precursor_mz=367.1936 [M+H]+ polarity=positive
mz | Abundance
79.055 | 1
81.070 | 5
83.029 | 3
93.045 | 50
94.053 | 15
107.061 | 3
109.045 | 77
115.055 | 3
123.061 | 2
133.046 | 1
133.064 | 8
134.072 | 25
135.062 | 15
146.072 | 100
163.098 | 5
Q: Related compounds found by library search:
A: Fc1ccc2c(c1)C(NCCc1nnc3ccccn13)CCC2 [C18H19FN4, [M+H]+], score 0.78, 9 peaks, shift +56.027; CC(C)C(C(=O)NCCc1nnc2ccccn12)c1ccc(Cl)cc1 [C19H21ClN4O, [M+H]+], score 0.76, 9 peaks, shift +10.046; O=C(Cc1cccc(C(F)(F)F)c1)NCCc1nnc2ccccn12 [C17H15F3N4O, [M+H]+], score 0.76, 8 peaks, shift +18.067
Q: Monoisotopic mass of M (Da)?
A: 366.1856
Q: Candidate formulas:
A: C21H23FN4O (+2.0 ppm), C19H28FN2O2P (-2.5 ppm), C21H26N4S (-4.1 ppm), C17H29ClF2N2O2 (-6.1 ppm), C11H27N8O4P (-8.1 ppm); 55 CHNOPSFCl formulas within 10 ppm
Q: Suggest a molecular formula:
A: C21H23FN4O
Q: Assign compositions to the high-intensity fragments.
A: 146.072 C8H8N3+, 134.072 C7H8N3+, 109.045 C7H6F+
Q: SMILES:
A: O=C(NCCc1nnc2ccccn12)C1(c2cccc(F)c2)CCCCC1
Q: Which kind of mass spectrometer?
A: Bruker timsTOF Pro 2
Q: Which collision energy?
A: 60 eV
Q: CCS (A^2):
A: 179.7
